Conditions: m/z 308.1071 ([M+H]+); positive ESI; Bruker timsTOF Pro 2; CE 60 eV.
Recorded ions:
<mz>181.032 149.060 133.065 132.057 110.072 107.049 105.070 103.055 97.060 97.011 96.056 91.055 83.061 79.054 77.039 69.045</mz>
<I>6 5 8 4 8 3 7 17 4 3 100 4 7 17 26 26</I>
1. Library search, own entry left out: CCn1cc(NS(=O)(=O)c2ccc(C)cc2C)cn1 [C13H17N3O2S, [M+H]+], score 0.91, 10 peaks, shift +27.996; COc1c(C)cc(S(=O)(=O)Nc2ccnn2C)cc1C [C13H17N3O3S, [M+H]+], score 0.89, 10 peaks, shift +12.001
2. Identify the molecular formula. C14H17N3O3S
3. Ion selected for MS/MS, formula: C14H18N3O3S+
4. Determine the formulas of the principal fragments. 103.055 C8H7+; 96.056 C4H6N3+; 79.054 C6H7+; 77.039 C6H5+; 69.045 C3H5N2+
5. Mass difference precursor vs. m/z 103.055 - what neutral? C6H11N3O3S
6. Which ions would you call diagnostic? 91.055 = benzyl/tropylium; 77.039 = phenyl
7. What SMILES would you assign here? O1c2ccc(S(=O)(=O)Nc3cnn(CC)c3)cc2CC1C
